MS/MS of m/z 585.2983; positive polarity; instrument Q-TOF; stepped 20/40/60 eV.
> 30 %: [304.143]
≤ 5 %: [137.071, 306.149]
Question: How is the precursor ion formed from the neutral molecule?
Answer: [2M+Na]+
Question: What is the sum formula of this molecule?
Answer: C14H20FN3O2
Question: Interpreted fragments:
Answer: 304.143 C14H20FN3NaO2+
Question: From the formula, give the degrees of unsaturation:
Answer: 6
Question: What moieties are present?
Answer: amide; tertiary amine; pyridine; morpholine; aryl fluoride
Question: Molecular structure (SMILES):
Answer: CCC1CN(CCNC(=O)c2ncccc2F)CCO1
